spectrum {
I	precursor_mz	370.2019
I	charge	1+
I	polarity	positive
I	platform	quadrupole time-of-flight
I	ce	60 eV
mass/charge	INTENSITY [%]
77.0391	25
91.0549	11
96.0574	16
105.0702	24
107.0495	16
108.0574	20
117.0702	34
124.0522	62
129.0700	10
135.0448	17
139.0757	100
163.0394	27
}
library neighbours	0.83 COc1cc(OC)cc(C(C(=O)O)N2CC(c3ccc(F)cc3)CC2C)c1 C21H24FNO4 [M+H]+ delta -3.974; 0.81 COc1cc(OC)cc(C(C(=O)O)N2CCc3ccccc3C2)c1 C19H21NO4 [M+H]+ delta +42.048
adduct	[M+H]+
neutral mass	369.1940
formula	C22H27NO4
precursor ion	C22H28NO4+
smiles	COc1cc(OC)cc(C(C(=O)O)N2CCc3ccccc3C(C)(C)C2)c1
